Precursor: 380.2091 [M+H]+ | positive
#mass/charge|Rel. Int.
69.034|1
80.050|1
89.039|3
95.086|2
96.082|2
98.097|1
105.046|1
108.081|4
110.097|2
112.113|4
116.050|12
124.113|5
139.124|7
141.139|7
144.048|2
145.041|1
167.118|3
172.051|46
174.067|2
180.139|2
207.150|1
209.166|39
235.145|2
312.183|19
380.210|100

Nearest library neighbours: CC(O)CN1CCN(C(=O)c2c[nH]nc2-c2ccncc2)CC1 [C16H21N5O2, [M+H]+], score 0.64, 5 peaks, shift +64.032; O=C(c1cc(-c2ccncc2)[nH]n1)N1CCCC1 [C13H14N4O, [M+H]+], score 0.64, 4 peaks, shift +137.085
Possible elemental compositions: C15H30ClF4N3O (+1.2 ppm), C21H25N5O2 (+2.6 ppm), C18H29N5O2S (-6.3 ppm); 43 CHNOPSFCl formulas within 10 ppm
Which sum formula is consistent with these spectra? C21H25N5O2
PRECURSOR_FORMULA: C21H26N5O2+
Q: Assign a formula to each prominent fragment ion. 312.183 C17H22N5O+; 209.166 C12H21N2O+; 172.051 C9H6N3O+; 141.139 C8H17N2+; 139.124 C8H15N2+; 124.113 C8H14N+; 116.050 C8H6N+; 112.113 C7H14N+
2D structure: C1CC1C(=O)N1CCCC2(CCN(C(=O)c3c[nH]nc3-c3ccncc3)C2)C1
Known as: 7-cyclopropanecarbonyl-2-[3-(pyridin-4-yl)-1H-pyrazole-4-carbonyl]-2,7-diazaspiro[4.5]decane
Which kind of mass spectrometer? Bruker timsTOF Pro 2
Collision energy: 20/40/60 eV combined
CCS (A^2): 190.1
